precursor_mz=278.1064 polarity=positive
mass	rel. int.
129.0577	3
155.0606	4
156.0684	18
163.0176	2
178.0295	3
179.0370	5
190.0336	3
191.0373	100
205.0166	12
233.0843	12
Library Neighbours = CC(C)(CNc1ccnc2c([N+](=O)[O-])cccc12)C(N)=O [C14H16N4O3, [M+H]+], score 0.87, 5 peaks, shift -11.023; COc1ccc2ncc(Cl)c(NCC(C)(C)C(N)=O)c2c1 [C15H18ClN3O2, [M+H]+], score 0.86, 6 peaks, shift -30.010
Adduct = [M+H]+
Neutral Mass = 277.0982
Formula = C14H16ClN3O
Smiles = CC(C)(CNc1ccnc2cc(Cl)ccc12)C(N)=O
Instrument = Bruker timsTOF Pro 2
Collision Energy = 40 eV
Ccs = 163.6
